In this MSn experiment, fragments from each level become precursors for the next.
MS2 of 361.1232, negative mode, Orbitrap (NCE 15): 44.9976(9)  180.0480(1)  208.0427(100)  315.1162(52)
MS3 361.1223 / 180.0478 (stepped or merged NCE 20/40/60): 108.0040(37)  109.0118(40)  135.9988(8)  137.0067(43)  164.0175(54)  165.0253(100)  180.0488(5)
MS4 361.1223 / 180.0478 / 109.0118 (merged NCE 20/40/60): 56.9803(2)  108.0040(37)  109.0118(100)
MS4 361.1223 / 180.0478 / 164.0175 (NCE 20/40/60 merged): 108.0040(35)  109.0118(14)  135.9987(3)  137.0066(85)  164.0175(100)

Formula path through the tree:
C18H21N2O4S-, minus C9H11NO3 gives C9H10NOS-, minus C3H5NO gives C6H5S-
C18H21N2O4S-, minus C9H11NO3 gives C9H10NOS-, minus CH4 gives C8H6NOS-
Which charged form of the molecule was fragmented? [M+HCOO]-. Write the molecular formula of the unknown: C17H20N2O2S. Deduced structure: CSc1ccc(C(O)CNC(=O)Nc2ccccc2C)cc1.
